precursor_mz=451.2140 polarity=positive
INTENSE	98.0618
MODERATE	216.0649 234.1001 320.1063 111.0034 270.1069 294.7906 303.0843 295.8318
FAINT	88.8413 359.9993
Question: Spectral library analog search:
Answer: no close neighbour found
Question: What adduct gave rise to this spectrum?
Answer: [M+Na]+
Question: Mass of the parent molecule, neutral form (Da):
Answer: 428.2246
Question: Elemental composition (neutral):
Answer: C23H32N4O2S
Question: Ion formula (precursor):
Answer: C23H32N4NaO2S+
Question: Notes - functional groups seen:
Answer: amide, tertiary amine, benzene ring, piperidine, thiazole
Question: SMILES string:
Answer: CCN(C(=O)CN1CCCC(C(=O)NC2CCCCC2)C1)c1nc2ccccc2s1
Question: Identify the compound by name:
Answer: 1-{[(1,3-benzothiazol-2-yl)(ethyl)carbamoyl]methyl}-N-cyclohexylpiperidine-3-carboxamide
Question: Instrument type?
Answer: Bruker timsTOF Pro 2
Question: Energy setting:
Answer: 60 eV
Question: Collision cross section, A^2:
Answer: 286.5
